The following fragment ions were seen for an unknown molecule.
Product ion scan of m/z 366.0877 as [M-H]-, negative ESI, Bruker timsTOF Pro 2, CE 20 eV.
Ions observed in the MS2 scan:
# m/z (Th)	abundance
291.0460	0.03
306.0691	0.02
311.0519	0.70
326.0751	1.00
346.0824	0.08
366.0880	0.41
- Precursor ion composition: C17H12F4N3O2-
- Identify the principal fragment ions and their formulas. 346.0824 C17H11F3N3O2-, 326.0751 C17H10F2N3O2-, 311.0519 C16H7F2N3O2-
- What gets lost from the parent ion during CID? FH (hydrogen fluoride) to 346.0824
- What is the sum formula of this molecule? C17H13F4N3O2
- Calc. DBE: 11
- Candidate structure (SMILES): COc1ccc(C(NC(=O)c2ccc3nccn3c2)C(F)(F)F)cc1F
